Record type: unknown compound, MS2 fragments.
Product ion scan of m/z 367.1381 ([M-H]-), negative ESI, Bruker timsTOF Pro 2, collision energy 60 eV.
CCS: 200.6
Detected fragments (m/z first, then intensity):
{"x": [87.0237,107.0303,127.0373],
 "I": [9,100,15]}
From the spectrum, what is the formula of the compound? C20H18F2N4O
What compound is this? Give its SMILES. Cc1cc(F)c(C(=O)Nc2ccc(-c3nnc4n3CCCC4)cc2)c(F)c1
